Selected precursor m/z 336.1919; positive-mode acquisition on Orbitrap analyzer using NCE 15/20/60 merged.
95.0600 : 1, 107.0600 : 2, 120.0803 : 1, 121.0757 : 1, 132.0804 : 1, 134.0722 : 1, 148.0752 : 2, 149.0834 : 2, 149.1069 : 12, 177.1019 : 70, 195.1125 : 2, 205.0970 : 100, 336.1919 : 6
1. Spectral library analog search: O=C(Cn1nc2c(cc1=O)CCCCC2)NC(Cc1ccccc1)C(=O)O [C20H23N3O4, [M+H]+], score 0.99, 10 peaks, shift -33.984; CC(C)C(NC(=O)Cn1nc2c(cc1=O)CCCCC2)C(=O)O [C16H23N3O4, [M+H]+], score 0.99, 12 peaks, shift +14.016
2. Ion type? [M+H]+
3. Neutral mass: 335.1845
4. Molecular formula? C17H25N3O4
5. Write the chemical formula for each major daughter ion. 205.0970 C11H13N2O2+; 177.1019 C10H13N2O+; 149.1069 C9H13N2+
6. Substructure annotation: carboxylic acid, amide
7. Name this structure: 4-Methyl-2-(2-(3-oxo-2H,3H,5H,6H,7H,8H,9H-cyclohepta(C)pyridazin-2-YL)acetamido)pentanoic acid
8. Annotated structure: c12cc(=O)n(CC(=O)NC(CC(C)C)C(=O)O)nc1CCCCC2
